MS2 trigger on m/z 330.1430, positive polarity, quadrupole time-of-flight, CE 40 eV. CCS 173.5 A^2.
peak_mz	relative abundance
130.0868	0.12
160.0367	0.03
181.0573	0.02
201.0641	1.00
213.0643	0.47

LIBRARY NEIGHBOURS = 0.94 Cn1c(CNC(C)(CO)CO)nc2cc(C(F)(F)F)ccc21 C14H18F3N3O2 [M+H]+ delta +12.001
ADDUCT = [M+H]+
NEUTRAL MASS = 329.1351
CANDIDATE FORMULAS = C8H18F3N9S (-0.2 ppm), C15H18F3N3O2 (+1.9 ppm), C13H29ClNO2PS (+3.7 ppm), C13H23N5OS2 (+4.0 ppm); 48 CHNOPSFCl formulas within 10 ppm
FORMULA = C15H18F3N3O2
SMILES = Cn1c(CNCC2(CO)COC2)nc2cc(C(F)(F)F)ccc21
